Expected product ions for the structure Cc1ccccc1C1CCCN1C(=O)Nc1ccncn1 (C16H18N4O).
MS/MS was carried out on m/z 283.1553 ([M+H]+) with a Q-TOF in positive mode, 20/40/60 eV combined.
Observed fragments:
**5-30%** 115.055 [C9H7+],117.071 [C9H9+],122.036 [C5H4N3O+],128.063 [C10H8+],129.070 [C10H9+],130.078 [C10H10+],143.087 [C11H11+],160.113 [C11H14N+],162.129 [C11H16N+],188.108 [C12H14NO+]
**>30%** 91.055 [C7H7+],96.057 [C4H6N3+],105.071 [C8H9+],119.050,145.102 [C11H13+],283.156 [C16H19N4O+]
